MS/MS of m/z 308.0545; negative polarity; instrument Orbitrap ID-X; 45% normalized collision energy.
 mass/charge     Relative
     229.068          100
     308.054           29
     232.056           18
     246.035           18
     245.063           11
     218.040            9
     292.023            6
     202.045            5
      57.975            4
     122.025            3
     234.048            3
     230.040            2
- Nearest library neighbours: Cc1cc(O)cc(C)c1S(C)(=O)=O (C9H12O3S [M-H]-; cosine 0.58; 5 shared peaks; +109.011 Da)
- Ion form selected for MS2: [M-H]-
- Deduce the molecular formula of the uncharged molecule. C13H15N3O2S2
- Fragmentation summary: 246.035 C11H8N3O2S-, 245.063 C12H11N3OS-, 232.056 C11H10N3OS-, 229.068 C12H11N3S-, 218.040 C10H8N3OS-
- Which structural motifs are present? sulfone; aniline nitrogen; thioether; benzene ring; pyrimidine
- SMILES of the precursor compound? CSc1ncc(C)c(Nc2ccc(S(C)(=O)=O)cc2)n1
